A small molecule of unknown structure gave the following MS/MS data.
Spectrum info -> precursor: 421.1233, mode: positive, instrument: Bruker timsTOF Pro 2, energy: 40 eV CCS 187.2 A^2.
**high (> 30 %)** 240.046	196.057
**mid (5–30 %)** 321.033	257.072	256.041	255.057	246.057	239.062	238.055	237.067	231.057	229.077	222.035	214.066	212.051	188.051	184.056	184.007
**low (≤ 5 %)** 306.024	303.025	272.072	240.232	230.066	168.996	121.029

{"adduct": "[M+H]+", "formula": "C20H21FN2O5S", "smiles": "COC(=O)c1cc(NC(=O)c2cccc(S(=O)(=O)NC3CCCC3)c2)ccc1F"}
